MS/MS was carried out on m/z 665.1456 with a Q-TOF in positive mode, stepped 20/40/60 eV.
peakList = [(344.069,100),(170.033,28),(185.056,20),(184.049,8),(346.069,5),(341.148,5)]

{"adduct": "[2M+Na]+", "formula": "C14H15N3O4S", "fragments": "184.049 C8H7N3NaO+, 170.033 C7H5N3NaO+", "smiles": "c1(C)oc(C)cc1S(=O)(=O)N1c2ncccc2NC(=O)C1C"}
